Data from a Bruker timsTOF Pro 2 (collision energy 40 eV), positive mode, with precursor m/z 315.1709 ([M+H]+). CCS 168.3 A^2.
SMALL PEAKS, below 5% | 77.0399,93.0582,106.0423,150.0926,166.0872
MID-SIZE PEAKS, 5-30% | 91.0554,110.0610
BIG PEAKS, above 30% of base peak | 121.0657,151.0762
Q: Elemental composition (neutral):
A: C18H22N2O3
Q: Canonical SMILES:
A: C(NC1CCOC1c1cccnc1)c1ccc(OC)cc1OC
